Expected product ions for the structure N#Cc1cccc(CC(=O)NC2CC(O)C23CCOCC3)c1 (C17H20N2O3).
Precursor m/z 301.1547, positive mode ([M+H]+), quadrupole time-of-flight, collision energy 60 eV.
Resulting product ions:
116.051 (100), 77.039 (54), 89.039 (44), 79.055 (26), 91.055 (22), 105.071 (12), 93.070 (10), 103.055 (10)
